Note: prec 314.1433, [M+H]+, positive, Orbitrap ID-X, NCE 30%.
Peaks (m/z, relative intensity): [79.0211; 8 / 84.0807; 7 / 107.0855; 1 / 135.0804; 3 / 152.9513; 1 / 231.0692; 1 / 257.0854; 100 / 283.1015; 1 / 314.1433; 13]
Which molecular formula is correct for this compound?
C16H19N5S
Resolved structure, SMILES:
C1CN(C)CCN1c1nc(C)c2c(n1)Sc1ccccc1N2
